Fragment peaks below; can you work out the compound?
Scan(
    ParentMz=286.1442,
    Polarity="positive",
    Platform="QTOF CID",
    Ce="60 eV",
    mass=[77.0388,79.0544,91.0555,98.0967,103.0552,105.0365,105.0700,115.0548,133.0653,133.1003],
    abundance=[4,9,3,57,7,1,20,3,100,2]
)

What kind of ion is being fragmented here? [M+H-NH3]+. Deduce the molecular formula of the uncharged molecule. C17H22N2O3. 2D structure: CC1CCN(C(=O)Cc2ccc3c(c2)CCO3)C(C(N)=O)C1.
